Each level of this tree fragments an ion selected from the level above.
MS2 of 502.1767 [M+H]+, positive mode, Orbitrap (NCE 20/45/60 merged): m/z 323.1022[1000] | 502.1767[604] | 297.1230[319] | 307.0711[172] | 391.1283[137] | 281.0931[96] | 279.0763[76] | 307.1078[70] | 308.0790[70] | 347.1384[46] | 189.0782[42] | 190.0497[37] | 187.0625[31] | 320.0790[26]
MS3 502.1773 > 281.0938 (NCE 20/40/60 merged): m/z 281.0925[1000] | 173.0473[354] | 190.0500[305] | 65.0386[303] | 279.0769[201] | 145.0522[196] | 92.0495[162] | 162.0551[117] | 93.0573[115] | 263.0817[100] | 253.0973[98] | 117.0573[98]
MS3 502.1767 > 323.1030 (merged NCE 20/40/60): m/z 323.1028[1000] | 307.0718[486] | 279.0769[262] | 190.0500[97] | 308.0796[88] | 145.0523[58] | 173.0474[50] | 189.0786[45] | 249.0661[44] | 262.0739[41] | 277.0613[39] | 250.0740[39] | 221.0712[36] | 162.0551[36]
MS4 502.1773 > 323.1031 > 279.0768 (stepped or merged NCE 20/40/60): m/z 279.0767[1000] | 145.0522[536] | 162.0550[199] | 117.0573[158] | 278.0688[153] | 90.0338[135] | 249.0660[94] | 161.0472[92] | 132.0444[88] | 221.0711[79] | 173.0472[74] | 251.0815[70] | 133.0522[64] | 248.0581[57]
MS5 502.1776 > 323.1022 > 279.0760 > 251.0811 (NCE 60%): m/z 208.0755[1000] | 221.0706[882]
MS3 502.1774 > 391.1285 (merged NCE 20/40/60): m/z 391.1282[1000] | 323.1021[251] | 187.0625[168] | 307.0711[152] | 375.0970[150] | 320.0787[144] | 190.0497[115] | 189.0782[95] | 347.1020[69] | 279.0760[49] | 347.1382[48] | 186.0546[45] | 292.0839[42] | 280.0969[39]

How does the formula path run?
C28H25FN3O5+ -(C10H10FNO)-> C18H15N2O4+ -(C2H4O)-> C16H11N2O3+ -(CO)-> C15H11N2O2+
C28H25FN3O5+ -(C6H6FN)-> C22H19N2O5+
formula: C28H24FN3O5
smiles: COc1cc2nccc(Oc3ccc(NC(=O)C4(C(=O)Nc5ccc(F)cc5)CC4)cc3)c2cc1OC
name: Cabozantinib
